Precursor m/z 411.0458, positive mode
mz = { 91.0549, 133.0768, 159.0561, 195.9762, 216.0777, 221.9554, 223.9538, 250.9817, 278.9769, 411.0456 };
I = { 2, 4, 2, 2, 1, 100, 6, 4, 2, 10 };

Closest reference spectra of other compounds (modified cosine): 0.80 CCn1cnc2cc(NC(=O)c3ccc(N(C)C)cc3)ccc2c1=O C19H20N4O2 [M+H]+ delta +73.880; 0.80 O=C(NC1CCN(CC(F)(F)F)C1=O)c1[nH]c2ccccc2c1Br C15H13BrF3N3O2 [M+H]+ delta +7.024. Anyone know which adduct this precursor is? [M+H]+. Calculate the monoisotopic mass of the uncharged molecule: 410.0378. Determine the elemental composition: C19H15BrN4O2. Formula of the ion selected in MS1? C19H16BrN4O2+. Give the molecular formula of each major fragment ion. 250.9817 C10H8BrN2O+, 221.9554 C9H5BrNO+, 133.0768 C8H9N2+. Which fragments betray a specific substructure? 91.0549 = benzyl/tropylium. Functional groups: amide; benzene ring; indole; aryl bromide. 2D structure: c1(Cc2noc(CNC(=O)c3[nH]c4ccccc4c3Br)n2)ccccc1. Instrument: Bruker timsTOF Pro 2. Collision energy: 20 eV. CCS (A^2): 186.5.
